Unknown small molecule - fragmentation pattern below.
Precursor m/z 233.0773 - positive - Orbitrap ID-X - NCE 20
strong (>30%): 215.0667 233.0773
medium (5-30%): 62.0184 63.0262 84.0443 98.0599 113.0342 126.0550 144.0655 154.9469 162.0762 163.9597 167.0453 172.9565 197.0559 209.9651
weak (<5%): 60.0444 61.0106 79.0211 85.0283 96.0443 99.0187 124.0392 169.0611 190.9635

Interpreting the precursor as [M+H]+ gives M = 233.0773 - 1.0073, i.e. 232.0700 Da.
8 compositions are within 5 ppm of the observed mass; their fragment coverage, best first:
C6H14F2N2O3S +3.0 ppm, 57%
C8H12N2O6 +2.1 ppm, 55%
C9H16N2OS2 -1.6 ppm, 47%
C14H10F2O +0.2 ppm, 23%
Candidate C8H12N2O6 preferred (+2.1 ppm, RDBE 4); candidates such as C6H14F2N2O3S achieve the same coverage only with more heteroatom kinds.
Annotated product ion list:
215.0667 C8H11N2O5+, loss of water (H2O)
197.0559 C8H9N2O4+, loss of two waters (H4O2)
162.0762 C6H12NO4+, loss of C2HNO2
144.0655 C6H10NO3+, loss of C2H3NO3
84.0443 C4H6NO+, loss of C4H7NO5
What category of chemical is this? Carboxylic acids and derivatives / Amino acids, peptides, and analogues
Known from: Kitasatospora kifunensis
The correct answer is kifunensine, C8H12N2O6, SMILES O=C1NC2C(O)C(O)C(O)C(CO)N2C1=O.
Without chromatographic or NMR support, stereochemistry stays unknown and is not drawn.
